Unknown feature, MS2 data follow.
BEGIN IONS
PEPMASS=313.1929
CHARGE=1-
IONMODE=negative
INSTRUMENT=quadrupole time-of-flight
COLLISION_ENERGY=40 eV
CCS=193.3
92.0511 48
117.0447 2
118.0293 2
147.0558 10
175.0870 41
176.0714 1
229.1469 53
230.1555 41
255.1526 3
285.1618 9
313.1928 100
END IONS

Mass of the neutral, [M-H]- basis: 313.1929 + 1.0073 = 314.2002 Da
Considering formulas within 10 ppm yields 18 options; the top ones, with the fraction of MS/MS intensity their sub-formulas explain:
C12H26N8S +0.2 ppm, 75%
C19H26N2O2 +2.4 ppm, 100%
C12H23FN8O +7.3 ppm, 100%
Rather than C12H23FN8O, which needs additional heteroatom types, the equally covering C19H26N2O2 is selected (+2.4 ppm, RDBE 8).
Product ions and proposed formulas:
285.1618 C17H21N2O2-, loss of ethylene (C2H4)
230.1555 C15H20NO-, loss of C4H5NO
229.1469 C15H19NO-, loss of C4H6NO
175.0870 C10H11N2O-, loss of C9H14O
147.0558 C8H7N2O-, loss of C11H18O
92.0511 C6H6N-, loss of C13H19NO2
It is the C19H26N2O2 compound drawn as CC1(C)CCCC(C(=O)Nc2ccc(C(=O)NC3CC3)cc2)C1.
